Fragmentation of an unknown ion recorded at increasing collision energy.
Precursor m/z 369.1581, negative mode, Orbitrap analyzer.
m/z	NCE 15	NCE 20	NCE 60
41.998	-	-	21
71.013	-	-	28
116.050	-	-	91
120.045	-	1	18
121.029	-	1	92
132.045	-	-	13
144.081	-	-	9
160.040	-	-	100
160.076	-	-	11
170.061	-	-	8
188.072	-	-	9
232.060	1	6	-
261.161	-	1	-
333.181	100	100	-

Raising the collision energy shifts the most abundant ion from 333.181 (C18H25N2O4-) to 160.040 (C9H6NO2-).
1. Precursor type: [M+Cl]-
2. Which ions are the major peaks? 333.181 C18H25N2O4-; 160.076 C10H10NO-; 160.040 C9H6NO2-; 132.045 C8H6NO-; 120.045 C7H6NO-; 116.050 C8H6N-; 71.013 C3H3O2-; 41.998 CNO-
3. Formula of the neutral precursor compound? C18H26N2O4
4. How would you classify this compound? Amino acids, peptides, and analogues
5. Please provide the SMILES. CCCN(CCC)C(=O)C(CCC(=O)O)NC(=O)c1ccccc1
6. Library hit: proglumide
